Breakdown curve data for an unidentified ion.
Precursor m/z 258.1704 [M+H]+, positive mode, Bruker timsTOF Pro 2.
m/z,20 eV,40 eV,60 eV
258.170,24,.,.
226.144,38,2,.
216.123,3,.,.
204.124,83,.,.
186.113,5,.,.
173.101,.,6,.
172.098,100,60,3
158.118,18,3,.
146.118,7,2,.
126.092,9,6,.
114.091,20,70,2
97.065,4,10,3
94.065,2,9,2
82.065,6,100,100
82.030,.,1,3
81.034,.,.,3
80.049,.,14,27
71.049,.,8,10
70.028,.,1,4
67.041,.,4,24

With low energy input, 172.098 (C8H14NO3+) is the prominent product ion; with high energy input, 82.065 (C5H8N+) is.
What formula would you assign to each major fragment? 226.144 C12H20NO3+; 204.124 C9H18NO4+; 172.098 C8H14NO3+; 158.118 C8H16NO2+; 114.091 C6H12NO+; 97.065 C6H9O+; 82.065 C5H8N+; 80.049 C5H6N+. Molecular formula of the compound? C13H23NO4. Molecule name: 2-(cyclopropylmethoxy)-1-[(2S,4R)-4-methoxy-2-(methoxymethyl)pyrrolidin-1-yl]ethan-1-one. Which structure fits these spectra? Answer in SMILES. COCC1CC(OC)CN1C(=O)COCC1CC1.
